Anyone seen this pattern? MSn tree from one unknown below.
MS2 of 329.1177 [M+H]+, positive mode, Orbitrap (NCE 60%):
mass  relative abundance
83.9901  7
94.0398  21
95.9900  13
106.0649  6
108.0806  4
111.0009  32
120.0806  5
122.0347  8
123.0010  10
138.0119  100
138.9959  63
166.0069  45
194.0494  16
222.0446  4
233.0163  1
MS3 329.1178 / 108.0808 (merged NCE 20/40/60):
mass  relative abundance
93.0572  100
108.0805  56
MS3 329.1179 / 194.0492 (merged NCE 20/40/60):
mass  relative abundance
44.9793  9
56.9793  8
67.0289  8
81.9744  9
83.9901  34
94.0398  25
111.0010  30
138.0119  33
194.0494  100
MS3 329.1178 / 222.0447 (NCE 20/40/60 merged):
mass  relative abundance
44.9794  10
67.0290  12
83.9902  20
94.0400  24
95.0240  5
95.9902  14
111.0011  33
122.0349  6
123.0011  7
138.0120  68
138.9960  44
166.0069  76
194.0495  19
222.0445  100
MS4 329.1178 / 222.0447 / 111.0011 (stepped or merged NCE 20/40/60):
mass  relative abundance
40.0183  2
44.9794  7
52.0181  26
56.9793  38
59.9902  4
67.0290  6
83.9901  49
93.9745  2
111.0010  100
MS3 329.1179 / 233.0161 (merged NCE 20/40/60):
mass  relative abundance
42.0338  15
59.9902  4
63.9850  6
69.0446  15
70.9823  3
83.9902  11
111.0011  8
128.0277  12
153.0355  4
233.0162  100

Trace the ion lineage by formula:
C15H17N6OS+, minus C8H7N5OS gives C7H10N+
C15H17N6OS+, minus C8H9NO gives C7H8N5S+
C15H17N6OS+, minus C7H9N gives C8H8N5OS+
Q: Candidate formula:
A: C15H16N6OS
Q: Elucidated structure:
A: CCn1nnc2c(SCC(=O)N(C)c3ccccc3)ncnc21
